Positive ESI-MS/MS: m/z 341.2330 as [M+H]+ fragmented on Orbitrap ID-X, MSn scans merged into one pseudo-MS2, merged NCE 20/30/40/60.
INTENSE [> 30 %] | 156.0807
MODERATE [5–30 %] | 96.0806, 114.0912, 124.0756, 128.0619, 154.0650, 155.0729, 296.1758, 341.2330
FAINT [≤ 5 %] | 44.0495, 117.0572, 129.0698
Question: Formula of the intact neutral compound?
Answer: C20H28N4O
Question: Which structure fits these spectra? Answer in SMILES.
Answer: CN(C)C1CCCN(CC(=O)NCCc2cccc3cccnc23)C1
